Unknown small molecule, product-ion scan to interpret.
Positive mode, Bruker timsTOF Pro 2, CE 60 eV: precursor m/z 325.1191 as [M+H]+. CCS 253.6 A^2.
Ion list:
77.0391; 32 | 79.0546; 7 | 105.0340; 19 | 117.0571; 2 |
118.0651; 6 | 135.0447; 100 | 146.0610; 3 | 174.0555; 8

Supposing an [M+H]+ ion, M works out to 325.1191 - 1.0073 = 324.1118 Da.
At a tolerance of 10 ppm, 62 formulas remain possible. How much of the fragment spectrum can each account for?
C11H16N8O2S +0.4 ppm, 100%
C15H17FN2O5 -1.0 ppm, 100%
C18H16N2O4 +2.5 ppm, 100%
Fragment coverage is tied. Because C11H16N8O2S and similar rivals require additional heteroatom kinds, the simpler C18H16N2O4 is chosen (+2.5 ppm; RDBE 12).
Which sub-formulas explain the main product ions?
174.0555 C10H8NO2+, loss of C8H9NO2
135.0447 C8H7O2+, loss of C10H10N2O2; methylenedioxybenzyl or methoxybenzoyl
105.0340 C7H5O+, loss of C11H12N2O3; benzoyl
79.0546 C6H7+, loss of C12H10N2O4
77.0391 C6H5+, loss of C12H12N2O4; phenyl
Rough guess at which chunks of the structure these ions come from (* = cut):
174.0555 *C(=O)c1ccc2c(c1)CCC(=O)N2
135.0447 *Cc1ccc2c(c1)OCO2
Everything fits O=C1CCc2cc(C(=O)NCc3ccc4c(c3)OCO4)ccc2N1, a C18H16N2O4 molecule.
